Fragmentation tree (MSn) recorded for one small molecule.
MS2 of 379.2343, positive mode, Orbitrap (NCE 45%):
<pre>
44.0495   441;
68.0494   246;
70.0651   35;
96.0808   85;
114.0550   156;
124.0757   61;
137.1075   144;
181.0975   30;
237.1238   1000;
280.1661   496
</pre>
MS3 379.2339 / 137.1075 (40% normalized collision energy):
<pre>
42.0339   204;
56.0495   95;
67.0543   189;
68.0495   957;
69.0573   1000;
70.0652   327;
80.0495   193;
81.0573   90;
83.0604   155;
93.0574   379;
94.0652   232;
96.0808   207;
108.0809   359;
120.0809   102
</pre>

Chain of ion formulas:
C19H31N4O4+, minus C11H18N2O4 gives C8H13N2+
1. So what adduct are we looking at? [M+H]+
2. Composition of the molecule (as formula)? C19H30N4O4
3. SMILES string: C1(N2C(=O)OC3CN(C(=O)CC)CC32)CCN(CC(=O)N(C)C2CC2)CC1
